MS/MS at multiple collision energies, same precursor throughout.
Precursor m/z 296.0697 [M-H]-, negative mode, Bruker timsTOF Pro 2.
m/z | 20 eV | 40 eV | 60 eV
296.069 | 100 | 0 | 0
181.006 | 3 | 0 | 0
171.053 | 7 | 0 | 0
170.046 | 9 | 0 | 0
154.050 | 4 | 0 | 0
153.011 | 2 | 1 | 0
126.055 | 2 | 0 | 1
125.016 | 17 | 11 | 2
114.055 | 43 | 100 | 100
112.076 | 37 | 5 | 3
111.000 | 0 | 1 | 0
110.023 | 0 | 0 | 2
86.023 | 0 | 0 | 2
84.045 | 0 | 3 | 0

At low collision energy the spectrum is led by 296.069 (C14H15ClNO4-); at high energy, 114.055 (C5H8NO2-) takes over.
{"fragments": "125.016 C7H6Cl-, 114.055 C5H8NO2-, 112.076 C6H10NO-", "formula": "C14H16ClNO4", "smiles": "O=C(O)C1CCCN1C(=O)COCc1ccccc1Cl"}
